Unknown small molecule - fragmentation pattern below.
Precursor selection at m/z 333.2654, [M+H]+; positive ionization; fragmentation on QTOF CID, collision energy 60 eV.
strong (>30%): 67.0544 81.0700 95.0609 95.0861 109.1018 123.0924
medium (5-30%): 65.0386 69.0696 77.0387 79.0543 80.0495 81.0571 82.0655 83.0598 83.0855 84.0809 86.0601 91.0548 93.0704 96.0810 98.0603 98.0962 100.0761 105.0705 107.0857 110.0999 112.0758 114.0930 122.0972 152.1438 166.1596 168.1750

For [M+H]+ the neutral molecule weighs 333.2654 - 1.0073 = 332.2581.
The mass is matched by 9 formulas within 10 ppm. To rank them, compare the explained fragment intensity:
C19H32N4O +1.5 ppm, 98%
C12H29FN10 +6.2 ppm, 92%
C16H33FN4O2 -1.9 ppm, 59%
C17H37N2O2P -3.4 ppm, 59%
No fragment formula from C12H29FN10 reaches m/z 114.0930, yet C19H32N4O explains it as C6H12NO+.
C19H32N4O explains the most fragment signal, so it is taken as the formula (+1.5 ppm, 6 rings plus double bonds).
Candidate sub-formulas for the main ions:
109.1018 C8H13+, loss of C11H20N4O
95.0861 C7H11+, loss of C12H22N4O
95.0609 C5H7N2+, loss of C14H26N2O
81.0700 C6H9+, loss of C13H24N4O
67.0544 C5H7+, loss of C14H26N4O
Possible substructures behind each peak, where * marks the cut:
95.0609 *Cc1cnn(C)c1
81.0700 *C1(*)CCCCC1
67.0544 *CCCCC*
Assigned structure N(C(=O)N1CCCC2(CCCCC2)CC1)C(C)Cc1cnn(C)c1; molecular formula C19H32N4O.
